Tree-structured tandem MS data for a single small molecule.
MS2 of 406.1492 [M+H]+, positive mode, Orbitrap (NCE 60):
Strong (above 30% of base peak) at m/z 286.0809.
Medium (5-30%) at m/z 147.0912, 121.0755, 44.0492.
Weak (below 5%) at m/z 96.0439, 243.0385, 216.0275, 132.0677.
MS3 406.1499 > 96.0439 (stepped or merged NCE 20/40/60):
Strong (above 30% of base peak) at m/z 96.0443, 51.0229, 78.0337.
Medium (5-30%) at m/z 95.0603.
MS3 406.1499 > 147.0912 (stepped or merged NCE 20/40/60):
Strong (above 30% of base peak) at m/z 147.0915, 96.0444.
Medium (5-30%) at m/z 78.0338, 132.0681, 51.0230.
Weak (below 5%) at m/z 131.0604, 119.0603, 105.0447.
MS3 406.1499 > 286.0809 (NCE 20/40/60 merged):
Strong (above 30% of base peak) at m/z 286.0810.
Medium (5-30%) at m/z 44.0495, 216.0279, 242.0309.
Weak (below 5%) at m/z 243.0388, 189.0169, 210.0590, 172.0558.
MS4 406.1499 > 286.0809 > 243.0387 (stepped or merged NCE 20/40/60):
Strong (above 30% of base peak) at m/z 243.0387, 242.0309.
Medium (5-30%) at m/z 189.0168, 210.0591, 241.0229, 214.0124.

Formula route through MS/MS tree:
C22H21FN5S+ -(C13H10FN3S)-> C9H11N2+
C22H21FN5S+ -(C7H8N2)-> C15H13FN3S+ -(C2H5N)-> C13H8FN2S+
{"formula": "C22H20FN5S", "smiles": "Cc1sc2ncnc(N3CCN(c4ccccn4)CC3)c2c1-c1ccc(F)cc1", "name": "1-[5-(4-fluorophenyl)-6-methylthieno[2,3-d]pyrimidin-4-yl]-4-(pyridin-2-yl)piperazine"}
